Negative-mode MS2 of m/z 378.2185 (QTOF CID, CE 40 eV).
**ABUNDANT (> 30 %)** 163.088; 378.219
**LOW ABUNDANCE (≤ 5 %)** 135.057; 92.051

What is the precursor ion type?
[M-H]-
What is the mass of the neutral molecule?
379.2260
Which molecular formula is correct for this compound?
C23H29N3O2
SMILES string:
CC(C)c1ccc2c(c1)C(NC(=O)c1c[nH]c(C(=O)N3CCCC3)c1)CCC2
Compound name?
N-[(1S)-7-(propan-2-yl)-1,2,3,4-tetrahydronaphthalen-1-yl]-5-(pyrrolidine-1-carbonyl)-1H-pyrrole-3-carboxamide
